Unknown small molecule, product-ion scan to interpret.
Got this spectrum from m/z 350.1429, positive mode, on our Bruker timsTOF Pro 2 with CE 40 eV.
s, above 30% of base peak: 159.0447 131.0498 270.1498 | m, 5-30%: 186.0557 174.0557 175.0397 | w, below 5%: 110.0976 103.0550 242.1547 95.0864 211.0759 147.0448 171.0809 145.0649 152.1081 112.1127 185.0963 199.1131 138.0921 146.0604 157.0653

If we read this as [M+H]+, the neutral should be 350.1429 - 1.0073 = 349.1356 Da.
Mass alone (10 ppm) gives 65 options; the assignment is C18H23NO4S, error +2.4 ppm, RDBE 8.
Explained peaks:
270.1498 C17H20NO2+, loss of CH4O2S
186.0557 C11H8NO2+, loss of C7H16O2S
174.0557 C10H8NO2+, loss of C8H16O2S
159.0447 C10H7O2+, loss of C8H17NO2S
131.0498 C9H7O+, loss of C9H17NO3S
110.0976 C7H12N+, loss of C11H12O4S
103.0550 C8H7+, loss of C10H17NO4S
Fragmentation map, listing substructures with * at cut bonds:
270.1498 *Cc1c(C(=O)N2CCCCC2CC)oc2ccccc12
159.0447 *Cc1c(C(*)=O)oc2ccccc12
131.0498 *Cc1c(*)oc2ccccc12
110.0976 *N1CCCCC1CC
These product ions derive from CCC1CCCCN1C(=O)c1oc2ccccc2c1CS(C)(=O)=O, molecular formula C18H23NO4S.
